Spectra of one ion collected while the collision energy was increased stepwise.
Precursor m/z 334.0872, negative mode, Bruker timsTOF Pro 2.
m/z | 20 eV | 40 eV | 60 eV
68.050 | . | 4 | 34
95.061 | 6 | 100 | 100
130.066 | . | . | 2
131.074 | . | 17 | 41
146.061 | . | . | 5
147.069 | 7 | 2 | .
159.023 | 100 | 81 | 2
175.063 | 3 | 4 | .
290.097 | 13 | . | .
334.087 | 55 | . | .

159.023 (C5H7N2O2S-) rules the low-energy spectrum, and 95.061 (C5H7N2-) rules the high-energy one.
adduct	[M-H]-
fragments	290.097 C14H16N3O2S-, 159.023 C5H7N2O2S-, 131.074 C9H9N-, 95.061 C5H7N2-
formula	C15H17N3O4S
smiles	Cc1cnn(C)c1S(=O)(=O)N1CCCc2c(C(=O)O)cccc21
